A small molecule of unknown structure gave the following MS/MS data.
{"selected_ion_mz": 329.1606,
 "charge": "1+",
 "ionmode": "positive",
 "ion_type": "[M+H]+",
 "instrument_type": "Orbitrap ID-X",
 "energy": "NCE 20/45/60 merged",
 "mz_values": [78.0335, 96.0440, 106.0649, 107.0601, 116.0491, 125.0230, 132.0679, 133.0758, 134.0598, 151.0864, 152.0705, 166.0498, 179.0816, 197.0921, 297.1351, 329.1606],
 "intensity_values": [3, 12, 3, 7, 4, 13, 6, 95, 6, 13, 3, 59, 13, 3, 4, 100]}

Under [M+H]+, neutral M equals 329.1606 - 1.0073 = 328.1533 Da.
There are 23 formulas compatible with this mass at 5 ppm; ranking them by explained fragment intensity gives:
C17H20N4O3 -0.7 ppm, 100%
C14H21FN4O4 -4.1 ppm, 100%
C10H20N10OS -2.8 ppm, 95%
C15H22F2N4S 0.0 ppm, 79%
C12H21ClN8O +1.9 ppm, 68%
Tied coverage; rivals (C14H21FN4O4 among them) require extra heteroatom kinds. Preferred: C17H20N4O3, -0.7 ppm, RDBE 10.
Fragment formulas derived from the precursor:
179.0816 C9H11N2O2+, loss of C8H10N2O
166.0498 C8H8NO3+, loss of C9H13N3
151.0864 C8H11N2O+, loss of C9H10N2O2
133.0758 C8H9N2+, loss of C9H12N2O3
132.0679 C8H8N2+, loss of C9H13N2O3
107.0601 C6H7N2+, loss of C11H14N2O3
96.0440 C5H6NO+, loss of C12H15N3O2
Match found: C17H20N4O3 / COc1cc(=O)n(C)cc1C(=O)N(C)C1CN(c2ccccn2)C1
